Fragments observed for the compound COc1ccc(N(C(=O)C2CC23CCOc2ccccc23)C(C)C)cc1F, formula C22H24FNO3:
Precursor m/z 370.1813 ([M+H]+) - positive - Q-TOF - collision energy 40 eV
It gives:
s (> 30 %)	159.081	187.076
m (5–30 %)	107.050	121.066	131.050	131.087	133.066	140.051 [C7H7FNO+]	141.069 [C11H9+]	142.068 [C7H9FNO+]	144.058	145.066	169.066	180.046 [C9H7FNO2+]	186.068	234.094 [C13H13FNO2+]	310.125 [C19H17FNO2+]	328.135 [C19H19FNO3+]
w (≤ 5 %)	115.055	161.097
Collision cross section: 182.2
